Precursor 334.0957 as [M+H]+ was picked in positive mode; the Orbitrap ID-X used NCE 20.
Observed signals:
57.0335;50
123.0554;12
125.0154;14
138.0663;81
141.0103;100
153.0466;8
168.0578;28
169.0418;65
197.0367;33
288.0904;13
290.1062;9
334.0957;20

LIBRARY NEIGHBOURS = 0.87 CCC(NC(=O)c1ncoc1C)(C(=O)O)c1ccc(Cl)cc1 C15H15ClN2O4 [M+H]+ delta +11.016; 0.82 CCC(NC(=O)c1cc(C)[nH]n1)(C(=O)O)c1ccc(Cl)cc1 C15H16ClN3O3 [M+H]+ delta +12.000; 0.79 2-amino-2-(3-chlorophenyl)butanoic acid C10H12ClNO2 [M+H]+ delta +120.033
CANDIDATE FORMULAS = C16H16ClN3O3 (+1.2 ppm), C14H18ClF2N3S (+1.9 ppm), C12H17F2N5S2 (-2.8 ppm), C13H23Cl2F2NS (-3.6 ppm); 34 CHNOPSFCl formulas within 5 ppm
FORMULA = C16H16ClN3O3
PRECURSOR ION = C16H17ClN3O3+
FRAGMENTS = 197.0367 C10H10ClO2+; 169.0418 C9H10ClO+; 141.0103 C7H6ClO+; 138.0663 C6H8N3O+; 57.0335 C3H5O+
DIAGNOSTIC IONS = 125.0154 = chlorobenzyl
SMILES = CCC(NC(=O)c1ccnc(C)n1)(C(=O)O)c1ccc(Cl)cc1
